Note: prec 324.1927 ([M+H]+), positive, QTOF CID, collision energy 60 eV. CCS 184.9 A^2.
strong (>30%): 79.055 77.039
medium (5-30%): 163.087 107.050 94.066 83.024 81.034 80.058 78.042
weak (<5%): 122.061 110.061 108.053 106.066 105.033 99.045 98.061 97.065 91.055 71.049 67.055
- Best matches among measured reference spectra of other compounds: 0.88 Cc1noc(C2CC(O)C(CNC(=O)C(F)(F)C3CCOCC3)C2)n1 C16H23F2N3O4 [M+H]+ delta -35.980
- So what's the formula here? C16H25N3O4
- double_bond_equivalents: 6
- Proposed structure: OC1CC(c2nc(C)no2)CC1CNC(=O)C1CC(OCC)C1
